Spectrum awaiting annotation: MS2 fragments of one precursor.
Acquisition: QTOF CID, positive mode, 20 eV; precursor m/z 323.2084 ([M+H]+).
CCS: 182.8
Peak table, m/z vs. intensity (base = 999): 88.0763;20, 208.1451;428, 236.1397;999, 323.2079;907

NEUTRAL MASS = 322.2005
PRECURSOR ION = C16H27N4O3+
FRAGMENTS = 236.1397 C12H18N3O2+; 208.1451 C11H18N3O+
NEUTRAL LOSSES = C4H9NO (morpholine) to 236.1397
FORMULA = C16H26N4O3
RDBE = 6
GROUPS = amide, piperidine, morpholine
SMILES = CC(C)(C)c1nc(N2CCC(C(=O)N3CCOCC3)CC2)no1
